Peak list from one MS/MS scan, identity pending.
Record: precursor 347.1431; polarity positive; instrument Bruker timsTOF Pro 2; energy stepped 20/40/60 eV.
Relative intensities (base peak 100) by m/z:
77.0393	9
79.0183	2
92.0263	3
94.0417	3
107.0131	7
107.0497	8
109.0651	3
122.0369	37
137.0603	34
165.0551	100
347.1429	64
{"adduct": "[M+H]+", "formula": "C18H22N2O3S", "smiles": "c1(OC)cc(OC)cc(C(=O)N2CCC(c3nc(C)cs3)CC2)c1", "name": "1-(3,5-dimethoxybenzoyl)-4-(4-methyl-1,3-thiazol-2-yl)piperidine"}
